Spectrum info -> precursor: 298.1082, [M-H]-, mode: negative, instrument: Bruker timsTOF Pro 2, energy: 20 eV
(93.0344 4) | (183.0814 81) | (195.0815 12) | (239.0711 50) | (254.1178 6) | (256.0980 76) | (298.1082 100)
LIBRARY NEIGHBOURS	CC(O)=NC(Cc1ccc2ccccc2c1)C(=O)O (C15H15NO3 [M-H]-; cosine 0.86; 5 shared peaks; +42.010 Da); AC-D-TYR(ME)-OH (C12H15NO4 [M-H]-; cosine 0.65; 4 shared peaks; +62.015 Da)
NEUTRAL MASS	299.1158
CANDIDATE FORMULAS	C17H17NO4 (-0.9 ppm), C8H19FN5O4P (-1.3 ppm), C15H16F3NO2 (+7.2 ppm); 33 CHNOPSFCl formulas within 10 ppm
FORMULA	C17H17NO4
SMILES	CC(=O)NC(Cc1cccc(Oc2ccccc2)c1)C(=O)O
NAME	(2S)-2-acetamido-3-(3-phenoxyphenyl)propanoic acid
